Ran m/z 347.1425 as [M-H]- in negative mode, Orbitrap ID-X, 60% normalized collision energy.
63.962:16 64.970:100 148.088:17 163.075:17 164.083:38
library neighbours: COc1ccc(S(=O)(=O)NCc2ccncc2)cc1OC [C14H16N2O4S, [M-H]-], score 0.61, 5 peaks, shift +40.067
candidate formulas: C11H18F6N6 (+0.2 ppm), C18H24N2O3S (-2.8 ppm), C16H18F2N6O (-3.6 ppm); 37 CHNOPSFCl formulas within 5 ppm
formula: C18H24N2O3S
precursor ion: C18H23N2O3S-
smiles: CCOc1cc(C)c(S(=O)(=O)NCc2ccncc2)cc1C(C)C
